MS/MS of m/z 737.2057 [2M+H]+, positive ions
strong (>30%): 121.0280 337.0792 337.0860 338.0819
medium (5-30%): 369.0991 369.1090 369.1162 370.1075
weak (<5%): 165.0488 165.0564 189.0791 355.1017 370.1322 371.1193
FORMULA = C19H16N2O6
SMILES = COC(=O)c1ccc(OCC(=O)Nc2ccc3c(c2)C(=O)N(C)C3=O)cc1
INSTRUMENT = Bruker timsTOF Pro 2
COLLISION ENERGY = 20/40/60 eV combined
CCS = 243.6
